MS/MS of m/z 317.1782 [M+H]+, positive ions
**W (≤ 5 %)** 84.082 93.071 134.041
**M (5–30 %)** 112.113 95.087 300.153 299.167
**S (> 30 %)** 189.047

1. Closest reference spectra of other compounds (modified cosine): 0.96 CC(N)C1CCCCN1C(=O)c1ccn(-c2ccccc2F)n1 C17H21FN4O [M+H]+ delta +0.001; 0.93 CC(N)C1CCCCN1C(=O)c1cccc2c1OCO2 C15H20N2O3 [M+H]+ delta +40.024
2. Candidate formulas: C9H23ClF2N8 (+2.2 ppm), C17H21FN4O (+3.1 ppm), C20H20N4 (+6.7 ppm); 24 CHNOPSFCl formulas within 10 ppm
3. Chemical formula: C17H21FN4O
4. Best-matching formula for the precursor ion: C17H22FN4O+
5. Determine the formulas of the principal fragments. 189.047 C10H6FN2O+; 112.113 C7H14N+; 95.087 C7H11+
6. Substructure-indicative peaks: 84.082 = tetrahydropyridinium (piperidine type)
7. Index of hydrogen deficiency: 9
8. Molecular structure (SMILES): CC(N)C1CCCCN1C(=O)c1ccn(-c2cccc(F)c2)n1
9. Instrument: Bruker timsTOF Pro 2
10. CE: 40 eV
11. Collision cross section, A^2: 181.8
